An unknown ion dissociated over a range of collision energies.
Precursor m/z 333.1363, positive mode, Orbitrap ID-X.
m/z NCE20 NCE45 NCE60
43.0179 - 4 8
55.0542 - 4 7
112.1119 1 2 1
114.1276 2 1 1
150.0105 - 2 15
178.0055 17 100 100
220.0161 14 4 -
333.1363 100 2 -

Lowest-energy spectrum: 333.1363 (C18H22ClN2O2+) on top. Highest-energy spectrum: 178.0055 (C9H5ClNO+) on top.
Q: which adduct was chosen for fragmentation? [M+H]+. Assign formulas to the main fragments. 220.0161 C11H7ClNO2+, 178.0055 C9H5ClNO+, 150.0105 C8H5ClN+. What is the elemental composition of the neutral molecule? C18H21ClN2O2. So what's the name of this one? 1-{[3-(2-chlorophenyl)-5-methyl-4-isoxazolyl]carbonyl}-2,6-dimethylpiperidine. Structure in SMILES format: Cc1onc(-c2ccccc2Cl)c1C(=O)N1C(C)CCCC1C.
